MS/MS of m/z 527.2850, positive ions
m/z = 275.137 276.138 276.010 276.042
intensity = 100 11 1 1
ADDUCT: [2M+Na]+
NEUTRAL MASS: 252.1474
FORMULA: C13H20N2O3
INSTRUMENT: Bruker timsTOF Pro 2
COLLISION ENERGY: 40 eV
CCS: 231.1
